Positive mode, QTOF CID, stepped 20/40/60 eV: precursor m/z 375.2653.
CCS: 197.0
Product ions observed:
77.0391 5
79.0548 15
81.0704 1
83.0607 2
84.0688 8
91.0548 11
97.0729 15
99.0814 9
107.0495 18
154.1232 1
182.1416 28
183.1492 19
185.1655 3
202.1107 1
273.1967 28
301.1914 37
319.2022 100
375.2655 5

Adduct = [M+H]+
Neutral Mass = 374.2569
Fragments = 319.2022 C18H27N2O3+; 301.1914 C18H25N2O2+; 273.1967 C17H25N2O+; 183.1492 C10H19N2O+; 182.1416 C10H18N2O+; 107.0495 C7H7O+; 91.0548 C7H7+; 79.0548 C6H7+
Formula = C22H34N2O3
Rdbe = 7
Smiles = CC(C)(C)OC(C(=O)N1CCN(CC2CCOCC2)CC1)c1ccccc1
